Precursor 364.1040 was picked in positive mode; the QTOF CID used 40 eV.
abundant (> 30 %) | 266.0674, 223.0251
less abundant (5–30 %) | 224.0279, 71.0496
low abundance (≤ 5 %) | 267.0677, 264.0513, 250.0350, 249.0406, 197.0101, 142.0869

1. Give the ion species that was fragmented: [M+H]+
2. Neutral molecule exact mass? 363.0961
3. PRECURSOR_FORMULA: C15H18ClF3N3O2+
4. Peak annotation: 266.0674 C10H12ClF3N3+; 223.0251 C8H7ClF3N2+; 71.0496 C4H7O+
5. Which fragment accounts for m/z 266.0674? C10H12ClF3N3+
6. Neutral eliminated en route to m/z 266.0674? C5H6O2
7. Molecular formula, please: C15H17ClF3N3O2
8. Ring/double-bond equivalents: 7
9. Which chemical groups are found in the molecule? amide, aniline nitrogen, pyridine, piperazine, trifluoromethyl, aryl chloride
10. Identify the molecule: 1-[3-chloro-5-(trifluoromethyl)pyridin-2-yl]-4-(oxolane-2-carbonyl)piperazine
11. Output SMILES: O=C(C1CCCO1)N1CCN(c2ncc(C(F)(F)F)cc2Cl)CC1
